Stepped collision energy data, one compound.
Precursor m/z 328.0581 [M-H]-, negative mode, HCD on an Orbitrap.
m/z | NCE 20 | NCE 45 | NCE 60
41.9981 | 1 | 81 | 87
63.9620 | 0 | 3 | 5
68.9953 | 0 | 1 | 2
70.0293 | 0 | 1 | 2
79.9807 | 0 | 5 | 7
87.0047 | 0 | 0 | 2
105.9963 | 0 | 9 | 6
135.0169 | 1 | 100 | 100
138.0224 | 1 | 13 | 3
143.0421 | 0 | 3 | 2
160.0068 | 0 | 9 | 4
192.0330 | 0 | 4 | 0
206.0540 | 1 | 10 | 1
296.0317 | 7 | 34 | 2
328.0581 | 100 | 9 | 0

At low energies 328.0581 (C10H13F3N3O4S-) dominates the spectrum; 135.0169 (C4H2F3N2-) does so at high energies.
1. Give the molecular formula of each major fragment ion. 296.0317 C9H9F3N3O3S-; 138.0224 C3H8NO3S-; 135.0169 C4H2F3N2-; 41.9981 CNO-
2. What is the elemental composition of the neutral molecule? C10H14F3N3O4S
3. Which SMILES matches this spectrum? COCCS(=O)(=O)NC(=O)C(C)n1ccc(C(F)(F)F)n1
